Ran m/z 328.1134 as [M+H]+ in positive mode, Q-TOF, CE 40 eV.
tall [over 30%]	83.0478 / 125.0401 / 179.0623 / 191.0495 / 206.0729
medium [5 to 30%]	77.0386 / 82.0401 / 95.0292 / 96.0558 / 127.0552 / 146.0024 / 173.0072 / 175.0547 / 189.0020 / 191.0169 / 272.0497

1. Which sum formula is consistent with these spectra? C14H18FN3O3S
2. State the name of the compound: 4-fluoro-3-methoxy-N-[1-(2-methylpropyl)-1H-pyrazol-5-yl]benzene-1-sulfonamide
3. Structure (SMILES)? COc1cc(S(=O)(=O)Nc2ccnn2CC(C)C)ccc1F
